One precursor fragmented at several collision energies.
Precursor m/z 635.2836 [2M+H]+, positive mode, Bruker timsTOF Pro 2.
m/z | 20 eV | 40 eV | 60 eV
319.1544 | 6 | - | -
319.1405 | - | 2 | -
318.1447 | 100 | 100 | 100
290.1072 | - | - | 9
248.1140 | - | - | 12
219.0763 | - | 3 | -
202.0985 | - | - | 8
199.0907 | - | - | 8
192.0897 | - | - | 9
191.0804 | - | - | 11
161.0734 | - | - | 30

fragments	318.1447 C16H20N3O4+, 191.0804 C10H11N2O2+
formula	C16H19N3O4
name	rac-(5R,6S)-4-methyl-6-{2-oxa-5-azabicyclo[4.1.0]heptane-5-carbonyl}-5-(pyridin-3-yl)morpholin-3-one
smiles	CN1C(=O)COC(C(=O)N2CCOC3CC32)C1c1cccnc1
